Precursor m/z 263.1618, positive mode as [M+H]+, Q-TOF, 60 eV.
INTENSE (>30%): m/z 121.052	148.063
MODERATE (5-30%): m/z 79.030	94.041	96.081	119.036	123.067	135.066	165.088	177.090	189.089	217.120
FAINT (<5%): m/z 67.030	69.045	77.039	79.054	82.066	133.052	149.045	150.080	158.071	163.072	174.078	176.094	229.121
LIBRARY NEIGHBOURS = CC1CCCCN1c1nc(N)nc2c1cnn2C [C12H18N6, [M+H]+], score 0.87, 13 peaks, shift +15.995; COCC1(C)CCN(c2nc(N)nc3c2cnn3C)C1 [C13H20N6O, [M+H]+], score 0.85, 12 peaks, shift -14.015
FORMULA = C12H18N6O
FRAGMENTS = 189.089 C8H9N6+, 148.063 C6H6N5+, 119.036 C5H3N4+
SMILES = CC1CCN(c2nc(N)nc3c2cnn3C)C1CO
NAME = (1-{6-amino-1-methyl-1H-pyrazolo[3,4-d]pyrimidin-4-yl}-3-methylpyrrolidin-2-yl)methanol
